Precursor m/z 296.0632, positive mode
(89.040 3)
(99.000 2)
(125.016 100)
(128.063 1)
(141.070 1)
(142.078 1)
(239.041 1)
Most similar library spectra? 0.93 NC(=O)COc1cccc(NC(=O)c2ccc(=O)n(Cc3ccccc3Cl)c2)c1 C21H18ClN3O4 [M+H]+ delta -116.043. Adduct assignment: [M+H]+. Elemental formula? C13H14ClN3OS. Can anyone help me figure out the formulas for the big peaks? 125.016 C5H5N2S+; 89.040 C7H5+. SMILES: CCc1nnsc1C(=O)N(C)Cc1ccc(Cl)cc1. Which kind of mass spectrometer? Bruker timsTOF Pro 2. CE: 40 eV.
